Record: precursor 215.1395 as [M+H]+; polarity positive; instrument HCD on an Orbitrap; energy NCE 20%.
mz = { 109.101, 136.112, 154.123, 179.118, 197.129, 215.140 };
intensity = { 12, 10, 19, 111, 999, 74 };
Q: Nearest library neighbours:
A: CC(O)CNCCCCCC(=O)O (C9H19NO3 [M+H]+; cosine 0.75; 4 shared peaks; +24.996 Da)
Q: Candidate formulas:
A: C10H18N2O3 (+2.2 ppm)
Q: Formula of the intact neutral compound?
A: C10H18N2O3
Q: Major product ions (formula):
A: 197.129 C10H17N2O2+, 179.118 C10H15N2O+
Q: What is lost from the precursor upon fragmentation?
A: H2O (water) to 197.129, H4O2 (two waters) to 179.118
Q: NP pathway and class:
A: Alkaloids > Histidine alkaloids > Imidazole alkaloids
Q: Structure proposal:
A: CC1NC(=O)NC1CCCCCC(=O)O
Q: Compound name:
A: d-Desthiobiotin
